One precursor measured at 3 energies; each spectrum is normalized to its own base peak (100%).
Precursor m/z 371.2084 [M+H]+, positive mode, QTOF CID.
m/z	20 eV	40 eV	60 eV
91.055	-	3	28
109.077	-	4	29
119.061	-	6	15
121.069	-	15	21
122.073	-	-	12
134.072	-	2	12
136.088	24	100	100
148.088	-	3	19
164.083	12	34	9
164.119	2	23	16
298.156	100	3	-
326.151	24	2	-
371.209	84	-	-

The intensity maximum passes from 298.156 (C17H20N3O2+) at low energy to 136.088 (C7H10N3+) at high energy.
1. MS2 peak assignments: 326.151 C18H20N3O3+, 298.156 C17H20N3O2+, 164.119 C9H14N3+, 164.083 C8H10N3O+, 148.088 C8H10N3+, 136.088 C7H10N3+, 134.072 C7H8N3+, 122.073 C6H8N3+
2. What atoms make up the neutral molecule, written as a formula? C20H26N4O3
3. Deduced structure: Cc1ccc(OCCC(=O)N2CCc3c(cnn3C)C2C(=O)N(C)C)cc1
